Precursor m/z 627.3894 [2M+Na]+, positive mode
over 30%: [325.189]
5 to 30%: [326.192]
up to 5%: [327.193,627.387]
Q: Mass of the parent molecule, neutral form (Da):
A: 302.1994
Q: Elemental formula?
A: C18H26N2O2
Q: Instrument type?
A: Bruker timsTOF Pro 2
Q: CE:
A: 20 eV
Q: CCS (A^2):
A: 257.9
